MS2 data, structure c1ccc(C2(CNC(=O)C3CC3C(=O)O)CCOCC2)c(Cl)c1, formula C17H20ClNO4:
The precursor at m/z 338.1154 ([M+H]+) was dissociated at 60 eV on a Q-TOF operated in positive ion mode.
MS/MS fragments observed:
125.0158:100 128.0627:20 129.0700:17 113.0239:16 141.0700:13 130.0775:10 115.0546:8 89.0394:8
Collision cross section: 174.6
